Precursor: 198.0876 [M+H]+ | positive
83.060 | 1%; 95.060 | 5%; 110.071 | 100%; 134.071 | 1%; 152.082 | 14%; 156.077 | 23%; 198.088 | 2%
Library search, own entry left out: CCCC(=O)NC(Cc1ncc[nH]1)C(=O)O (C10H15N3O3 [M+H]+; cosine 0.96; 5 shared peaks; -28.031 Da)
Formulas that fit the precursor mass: C8H11N3O3 (+1.4 ppm), C6H13F2N3S (+2.5 ppm), C5H12FN3O4 (-4.4 ppm)
So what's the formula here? C8H11N3O3
Assign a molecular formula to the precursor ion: C8H12N3O3+
Identify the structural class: Amino acids, peptides, and analogues
Biosynthetic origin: Amino acids and Peptides; Small peptides; Dipeptides
Name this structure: N-Acetyl-L-histidine
Structure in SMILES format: C(Cc1cnc[nH]1)(NC(C)=O)C(=O)O
Occurs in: Caenorhabditis elegans
Instrument: Orbitrap ID-X
Which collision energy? NCE 30
